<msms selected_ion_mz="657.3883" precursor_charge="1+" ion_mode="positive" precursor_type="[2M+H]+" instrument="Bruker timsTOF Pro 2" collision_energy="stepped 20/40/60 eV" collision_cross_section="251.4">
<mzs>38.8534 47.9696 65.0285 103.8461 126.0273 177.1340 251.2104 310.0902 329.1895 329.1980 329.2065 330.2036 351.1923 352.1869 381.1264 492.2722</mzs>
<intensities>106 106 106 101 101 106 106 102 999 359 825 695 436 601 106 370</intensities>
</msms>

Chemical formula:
C18H24N4O2
MS2 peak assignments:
329.1980 C18H25N4O2+
Output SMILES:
Cn1cc(NC(=O)N2CCCCCC2c2ccco2)c(C2CC2)n1
